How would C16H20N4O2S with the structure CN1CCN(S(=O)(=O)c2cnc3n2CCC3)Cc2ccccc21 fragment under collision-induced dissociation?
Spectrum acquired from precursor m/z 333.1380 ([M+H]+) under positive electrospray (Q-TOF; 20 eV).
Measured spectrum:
146.088 126
155.028 125 C6H7N2OS+
161.108 387 C10H13N2+
162.115 229 C10H14N2+
173.038 116
225.070 50 C10H13N2O2S+
269.177 26
333.139 999 C16H21N4O2S+
